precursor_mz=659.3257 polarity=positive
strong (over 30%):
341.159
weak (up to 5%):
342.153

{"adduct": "[2M+Na]+", "formula": "C16H22N4O3", "instrument": "Bruker timsTOF Pro 2", "collision_energy": "40 eV", "ccs": "242.0"}
